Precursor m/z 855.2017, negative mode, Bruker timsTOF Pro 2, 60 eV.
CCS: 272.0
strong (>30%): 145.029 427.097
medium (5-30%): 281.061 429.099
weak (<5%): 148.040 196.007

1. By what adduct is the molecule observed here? [2M-H]-
2. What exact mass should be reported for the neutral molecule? 428.1042
3. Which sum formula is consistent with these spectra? C21H20N2O6S
4. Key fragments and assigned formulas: 145.029 C9H5O2-
5. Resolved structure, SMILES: Cc1ccc(NC(=O)c2cc(=O)c3ccccc3o2)cc1S(=O)(=O)N1CCOCC1
